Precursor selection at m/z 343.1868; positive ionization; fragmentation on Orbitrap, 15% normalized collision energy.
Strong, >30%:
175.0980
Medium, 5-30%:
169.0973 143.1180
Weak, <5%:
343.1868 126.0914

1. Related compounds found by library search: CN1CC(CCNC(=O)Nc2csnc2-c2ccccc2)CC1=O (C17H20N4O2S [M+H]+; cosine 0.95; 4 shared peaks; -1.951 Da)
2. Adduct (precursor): [M+H]+
3. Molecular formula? C17H22N6O2
4. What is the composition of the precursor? C17H23N6O2+
5. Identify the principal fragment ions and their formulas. 175.0980 C9H11N4+; 169.0973 C8H13N2O2+; 143.1180 C7H15N2O+
6. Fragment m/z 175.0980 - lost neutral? C8H12N2O2
7. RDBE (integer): 10
8. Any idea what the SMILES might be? N(C(=O)NC(C)CN1CCCC1=O)c1cccc(-c2n[nH]c(C)n2)c1
